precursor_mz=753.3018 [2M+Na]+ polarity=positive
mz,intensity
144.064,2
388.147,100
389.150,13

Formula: C18H24FN3O2S
Instrument: Bruker timsTOF Pro 2
Collision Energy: 20/40/60 eV combined
Ccs: 280.7
